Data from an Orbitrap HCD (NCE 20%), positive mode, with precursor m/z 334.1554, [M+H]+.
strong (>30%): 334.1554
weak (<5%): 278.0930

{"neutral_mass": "333.1477", "formula": "C20H19N3O2", "smiles": "CCCCn1c(=O)c(-c2nc3ccccc3[nH]2)c(O)c2ccccc21"}
